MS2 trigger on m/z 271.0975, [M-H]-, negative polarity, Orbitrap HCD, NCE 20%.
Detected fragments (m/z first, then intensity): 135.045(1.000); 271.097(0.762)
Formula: C16H16O4
Groups: ketone; phenol; methoxy; benzene ring
Smiles: COc1cc(O)ccc1CCC(=O)c1ccc(O)cc1
Name: Loureirin C
Main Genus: Dracaena
